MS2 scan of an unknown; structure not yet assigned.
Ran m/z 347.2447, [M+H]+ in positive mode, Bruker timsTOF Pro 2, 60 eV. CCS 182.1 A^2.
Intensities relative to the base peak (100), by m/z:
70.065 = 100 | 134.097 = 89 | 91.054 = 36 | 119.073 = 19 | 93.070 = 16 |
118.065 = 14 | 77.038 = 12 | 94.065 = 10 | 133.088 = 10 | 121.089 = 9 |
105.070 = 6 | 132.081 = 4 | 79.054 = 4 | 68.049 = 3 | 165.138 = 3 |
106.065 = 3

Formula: C19H30N4O2
Groups: amide, aniline nitrogen, urea, benzene ring, pyrrolidine
Name: (2S)-N2-{[3-(dimethylamino)phenyl]methyl}-N2-methyl-N1-(propan-2-yl)pyrrolidine-1,2-dicarboxamide
Smiles: CC(C)NC(=O)N1CCCC1C(=O)N(C)Cc1cccc(N(C)C)c1
